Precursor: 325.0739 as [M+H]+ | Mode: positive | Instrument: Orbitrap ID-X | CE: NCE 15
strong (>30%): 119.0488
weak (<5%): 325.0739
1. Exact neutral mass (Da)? 324.0666
2. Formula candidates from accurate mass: C18H13ClN2O2 (+0.2 ppm), C13H16ClF3N2S (-2.6 ppm), C12H14F2O8 (+2.9 ppm); 44 CHNOPSFCl formulas within 5 ppm
3. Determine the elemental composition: C18H13ClN2O2
4. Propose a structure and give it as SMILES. Cc1ccc(C(=O)Oc2cc(Cl)nnc2-c2ccccc2)cc1
5. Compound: 6-chloro-3-phenyl-4-pyridazinyl 4-methylbenzoate
